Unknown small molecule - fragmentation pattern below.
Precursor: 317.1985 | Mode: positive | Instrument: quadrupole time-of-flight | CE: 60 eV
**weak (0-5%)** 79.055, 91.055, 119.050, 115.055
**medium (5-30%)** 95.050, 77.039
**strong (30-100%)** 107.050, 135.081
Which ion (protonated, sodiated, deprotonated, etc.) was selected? [M+H]+
Formula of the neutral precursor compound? C17H24N4O2
Deduced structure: CC(C)COc1ccc(C(C)(C)C(=O)NCc2nnc[nH]2)cc1
What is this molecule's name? 2-methyl-2-[4-(2-methylpropoxy)phenyl]-N-[(4H-1,2,4-triazol-3-yl)methyl]propanamide
